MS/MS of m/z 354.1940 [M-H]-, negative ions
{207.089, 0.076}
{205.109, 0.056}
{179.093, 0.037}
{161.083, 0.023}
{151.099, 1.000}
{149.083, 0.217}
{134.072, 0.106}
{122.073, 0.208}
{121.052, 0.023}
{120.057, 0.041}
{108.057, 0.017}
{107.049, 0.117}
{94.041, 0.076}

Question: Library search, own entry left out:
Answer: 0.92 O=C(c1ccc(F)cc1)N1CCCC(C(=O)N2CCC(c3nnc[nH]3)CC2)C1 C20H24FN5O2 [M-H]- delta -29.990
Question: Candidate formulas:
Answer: C19H25N5O2 (+1.3 ppm), C11H30ClN9S (-5.8 ppm), C16H26F5N3 (-9.6 ppm); 33 CHNOPSFCl formulas within 10 ppm
Question: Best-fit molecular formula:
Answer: C19H25N5O2
Question: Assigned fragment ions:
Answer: 207.089 C9H11N4O2-, 205.109 C10H13N4O-, 151.099 C7H11N4-, 149.083 C7H9N4-, 134.072 C7H8N3-, 122.073 C6H8N3-, 107.049 C7H7O-, 94.041 C4H4N3-
Question: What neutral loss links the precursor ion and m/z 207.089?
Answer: C10H13N
Question: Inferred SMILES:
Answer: O=C(C1CN(Cc2ccccc2)CCO1)N1CCC(c2nnc[nH]2)CC1
Question: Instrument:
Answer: Bruker timsTOF Pro 2
Question: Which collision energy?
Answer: 60 eV
Question: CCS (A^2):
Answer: 193.0
